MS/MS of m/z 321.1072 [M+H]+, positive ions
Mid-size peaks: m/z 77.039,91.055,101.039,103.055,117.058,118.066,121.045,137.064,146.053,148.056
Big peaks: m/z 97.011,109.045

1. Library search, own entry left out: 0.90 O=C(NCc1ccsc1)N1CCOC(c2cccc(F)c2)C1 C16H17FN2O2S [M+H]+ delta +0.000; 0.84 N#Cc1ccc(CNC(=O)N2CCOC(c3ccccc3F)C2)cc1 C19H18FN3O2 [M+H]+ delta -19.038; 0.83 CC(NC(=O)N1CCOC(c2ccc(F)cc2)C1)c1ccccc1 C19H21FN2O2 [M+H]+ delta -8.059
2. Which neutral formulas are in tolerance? C11H20F3O5P (-0.4 ppm), C14H11F3N6 (+0.6 ppm), C12H20ClF3O4 (-0.9 ppm), C16H17FN2O2S (+1.4 ppm), C8H16ClF3N6O2 (+7.5 ppm); 69 CHNOPSFCl formulas within 10 ppm
3. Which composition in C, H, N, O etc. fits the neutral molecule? C16H17FN2O2S
4. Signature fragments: 109.045 = fluorobenzyl; 77.039 = phenyl
5. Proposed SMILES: O=C(NCc1ccsc1)N1CCOC(c2ccccc2F)C1
6. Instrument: Bruker timsTOF Pro 2
7. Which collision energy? 60 eV
8. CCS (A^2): 173.0
